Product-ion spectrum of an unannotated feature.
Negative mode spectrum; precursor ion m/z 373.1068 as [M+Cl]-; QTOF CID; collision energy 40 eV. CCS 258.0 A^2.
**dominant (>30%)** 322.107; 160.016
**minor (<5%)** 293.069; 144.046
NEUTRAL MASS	338.1379
PRECURSOR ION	C18H18ClN4O3-
FRAGMENTS	322.107 C17H14N4O3-, 293.069 C15H9N4O3-, 160.016 C7H2N3O2-
FORMULA	C18H18N4O3
RDBE	12
GROUPS	amide; benzene ring; pyridine
SMILES	CCCNC(=O)c1cccc(C(=O)Nc2cnc3onc(C)c3c2)c1
NAME	N1-{3-methyl-[1,2]oxazolo[5,4-b]pyridin-5-yl}-N3-propylbenzene-1,3-dicarboxamide
